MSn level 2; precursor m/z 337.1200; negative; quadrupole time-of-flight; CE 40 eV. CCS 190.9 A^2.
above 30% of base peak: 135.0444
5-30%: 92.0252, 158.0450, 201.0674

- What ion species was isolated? [M-H]-
- Formula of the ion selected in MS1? C19H17N2O4-
- Peak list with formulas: 201.0674 C11H9N2O2-, 135.0444 C8H7O2-, 92.0252 C6H4O-
- Can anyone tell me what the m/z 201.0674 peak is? C11H9N2O2-
- Top-ranked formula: C19H18N2O4
- Elucidated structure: CN1C(=O)CCc2cc(NC(=O)c3cccc4c3OCCO4)ccc21
